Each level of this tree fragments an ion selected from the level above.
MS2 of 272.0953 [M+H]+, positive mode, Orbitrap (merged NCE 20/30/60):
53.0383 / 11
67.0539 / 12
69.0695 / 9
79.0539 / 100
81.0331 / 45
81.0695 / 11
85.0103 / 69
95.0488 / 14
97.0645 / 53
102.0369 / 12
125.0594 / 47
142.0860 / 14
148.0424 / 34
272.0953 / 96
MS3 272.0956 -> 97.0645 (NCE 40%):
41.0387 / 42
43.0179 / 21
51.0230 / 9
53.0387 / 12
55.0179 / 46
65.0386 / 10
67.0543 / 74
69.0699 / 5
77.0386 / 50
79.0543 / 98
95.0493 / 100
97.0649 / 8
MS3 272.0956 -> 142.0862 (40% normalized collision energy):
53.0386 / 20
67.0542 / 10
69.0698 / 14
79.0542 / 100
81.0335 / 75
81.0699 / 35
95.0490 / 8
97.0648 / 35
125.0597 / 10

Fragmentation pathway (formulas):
C12H18NO4S+ -(C6H9NO3S)-> C6H9O+
C12H18NO4S+ -(C5H6O2S)-> C7H12NO2+
What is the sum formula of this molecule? C12H17NO4S
Compound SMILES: O=C(O)C1CC(NC(=O)C2CC3CCC2O3)CS1
